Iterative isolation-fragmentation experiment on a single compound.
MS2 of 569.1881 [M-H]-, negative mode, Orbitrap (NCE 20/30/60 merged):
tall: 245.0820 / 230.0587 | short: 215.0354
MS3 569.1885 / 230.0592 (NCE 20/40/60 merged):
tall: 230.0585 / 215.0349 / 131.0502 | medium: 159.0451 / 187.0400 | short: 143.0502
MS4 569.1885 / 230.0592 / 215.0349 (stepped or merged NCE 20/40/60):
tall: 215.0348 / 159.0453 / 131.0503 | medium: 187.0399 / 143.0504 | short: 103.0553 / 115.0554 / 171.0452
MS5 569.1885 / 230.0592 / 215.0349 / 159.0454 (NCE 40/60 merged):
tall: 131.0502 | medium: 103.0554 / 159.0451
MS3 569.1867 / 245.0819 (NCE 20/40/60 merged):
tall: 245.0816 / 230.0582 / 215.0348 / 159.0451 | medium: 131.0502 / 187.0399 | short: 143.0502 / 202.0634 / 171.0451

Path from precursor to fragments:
C26H33O14-, minus C13H23O10 gives C13H10O4-, minus CH3 gives C12H7O4-, minus C2O2 gives C10H7O2-
C26H33O14-, minus C12H20O10 gives C14H13O4-
FORMULA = C26H34O14
CLASS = Organic oxygen compounds > Organooxygen compounds
NP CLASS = Polyketides; Naphthalenes; Naphthalenes and derivatives
SMILES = c1c(OC)cc2cc(C)c(C(C)=O)c(O)c2c1OC1OC(COC2OC(CO)C(O)C(O)C2O)C(O)C(O)C1O
NAME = Torachrysone gentiobioside
